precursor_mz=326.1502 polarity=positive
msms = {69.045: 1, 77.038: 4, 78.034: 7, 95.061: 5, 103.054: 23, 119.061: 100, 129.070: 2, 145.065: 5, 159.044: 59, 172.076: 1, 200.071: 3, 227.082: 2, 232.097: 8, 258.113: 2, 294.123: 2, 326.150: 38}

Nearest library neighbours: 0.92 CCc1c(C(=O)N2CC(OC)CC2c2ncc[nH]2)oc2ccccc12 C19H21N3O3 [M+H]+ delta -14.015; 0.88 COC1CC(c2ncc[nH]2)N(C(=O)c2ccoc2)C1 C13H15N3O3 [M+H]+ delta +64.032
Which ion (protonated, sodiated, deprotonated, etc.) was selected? [M+H]+
Candidate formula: C18H19N3O3
Structure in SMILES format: COC1CC(c2ncc[nH]2)N(C(=O)c2cc3cccc(C)c3o2)C1
Instrument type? Bruker timsTOF Pro 2
CE: stepped 20/40/60 eV
Collision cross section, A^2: 180.1
